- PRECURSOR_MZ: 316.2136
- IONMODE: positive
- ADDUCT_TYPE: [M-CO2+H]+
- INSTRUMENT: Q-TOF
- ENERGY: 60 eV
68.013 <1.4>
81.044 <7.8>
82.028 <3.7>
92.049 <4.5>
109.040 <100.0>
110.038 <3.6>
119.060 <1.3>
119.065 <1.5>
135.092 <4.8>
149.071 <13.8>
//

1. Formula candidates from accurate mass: C11H31ClN7O2P (-1.1 ppm), C18H25N5O3 (+1.2 ppm), C13H28F3N5OS (-1.4 ppm), C15H26FN5O4 (-2.0 ppm); 40 CHNOPSFCl formulas within 10 ppm
2. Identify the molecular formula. C18H25N5O3
3. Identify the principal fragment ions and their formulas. 149.071 C8H9N2O+, 135.092 C8H11N2+, 109.040 C5H5N2O+, 92.049 C6H6N+, 81.044 C4H5N2+
4. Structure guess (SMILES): CCc1nc(C)c(CNC(=O)C2CC(=O)N(C)C2c2cnn(C)c2C)o1
